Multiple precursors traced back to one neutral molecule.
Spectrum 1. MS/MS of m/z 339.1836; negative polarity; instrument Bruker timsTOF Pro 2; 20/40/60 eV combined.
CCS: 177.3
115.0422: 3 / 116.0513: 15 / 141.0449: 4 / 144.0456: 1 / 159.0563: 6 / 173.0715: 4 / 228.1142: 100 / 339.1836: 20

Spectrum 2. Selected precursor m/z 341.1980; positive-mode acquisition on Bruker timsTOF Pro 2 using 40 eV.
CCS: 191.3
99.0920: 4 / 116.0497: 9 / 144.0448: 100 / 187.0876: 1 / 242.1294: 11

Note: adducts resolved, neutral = 340.1909 from 339.1836 as [M-H]-; 340.1907 from 341.1980 as [M+H]+.
formula	C19H24N4O2
fragments	from the [M-H]- precursor, 228.1142 C13H14N3O-, 173.0715 C10H9N2O-, 159.0563 C9H7N2O-, 141.0449 C9H5N2-, 116.0513 C8H6N-
smiles	O=C(CCN1CCN(C(=O)c2cccc3cc[nH]c23)CC1)NC1CC1
